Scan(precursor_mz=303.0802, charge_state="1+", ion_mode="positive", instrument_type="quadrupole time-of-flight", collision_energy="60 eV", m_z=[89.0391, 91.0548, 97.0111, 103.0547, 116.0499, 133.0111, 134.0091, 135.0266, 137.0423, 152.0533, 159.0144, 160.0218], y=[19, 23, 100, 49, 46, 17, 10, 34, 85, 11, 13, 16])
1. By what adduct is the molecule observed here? [M+H]+
2. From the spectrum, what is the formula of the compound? C15H14N2O3S
3. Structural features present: carboxylic acid, amide, pyridine, pyrrolidine, thiophene
4. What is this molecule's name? 5-[2-(thiophen-3-yl)pyrrolidine-1-carbonyl]pyridine-2-carboxylic acid
5. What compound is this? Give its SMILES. O=C(O)c1ccc(C(=O)N2CCCC2c2ccsc2)cn1
